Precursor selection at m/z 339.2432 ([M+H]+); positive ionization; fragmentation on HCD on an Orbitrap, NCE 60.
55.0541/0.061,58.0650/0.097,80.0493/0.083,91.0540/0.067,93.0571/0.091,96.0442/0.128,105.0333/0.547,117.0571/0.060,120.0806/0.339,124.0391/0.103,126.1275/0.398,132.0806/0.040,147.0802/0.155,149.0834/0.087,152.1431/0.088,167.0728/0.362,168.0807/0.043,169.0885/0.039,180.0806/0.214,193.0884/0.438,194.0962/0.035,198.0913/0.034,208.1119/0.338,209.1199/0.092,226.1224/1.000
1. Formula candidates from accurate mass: C22H30N2O (+0.3 ppm), C12H28F2N8O (+1.5 ppm), C17H30F4N2 (+4.2 ppm), C20H35O2P (-4.6 ppm); 8 CHNOPSFCl formulas within 5 ppm
2. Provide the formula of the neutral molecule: C22H30N2O
3. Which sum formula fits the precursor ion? C22H31N2O+
4. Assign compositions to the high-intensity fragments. 226.1224 C15H16NO+; 208.1119 C15H14N+; 193.0884 C14H11N+; 180.0806 C13H10N+; 167.0728 C12H9N+; 126.1275 C8H16N+; 120.0806 C8H10N+; 105.0333 C7H5O+
5. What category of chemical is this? Phenylbutylamines
6. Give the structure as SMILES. CC1CCCC(C)N1CCCC(O)(c1ccccc1)c1ccccn1
7. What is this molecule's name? Pirmenol
